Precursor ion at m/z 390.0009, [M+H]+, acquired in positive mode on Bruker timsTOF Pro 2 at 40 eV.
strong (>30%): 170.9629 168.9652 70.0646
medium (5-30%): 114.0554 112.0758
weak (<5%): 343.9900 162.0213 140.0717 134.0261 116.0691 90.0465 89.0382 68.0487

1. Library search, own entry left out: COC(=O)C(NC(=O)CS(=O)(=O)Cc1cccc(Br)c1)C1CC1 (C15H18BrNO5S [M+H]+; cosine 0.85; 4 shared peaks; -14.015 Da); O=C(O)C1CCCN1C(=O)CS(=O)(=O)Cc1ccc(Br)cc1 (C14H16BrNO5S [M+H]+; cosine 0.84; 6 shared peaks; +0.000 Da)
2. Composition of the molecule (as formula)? C14H16BrNO5S
3. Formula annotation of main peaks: 168.9652 C7H6Br+, 112.0758 C6H10NO+, 70.0646 C4H8N+
4. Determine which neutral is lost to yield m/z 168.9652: C7H11NO5S
5. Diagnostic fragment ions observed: 70.0646 = pyrrolinium (proline/pyrrolidine immonium)
6. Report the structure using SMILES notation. O=C(O)C1CCCN1C(=O)CS(=O)(=O)Cc1cccc(Br)c1
7. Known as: 1-{2-[(3-bromophenyl)methanesulfonyl]acetyl}pyrrolidine-2-carboxylic acid
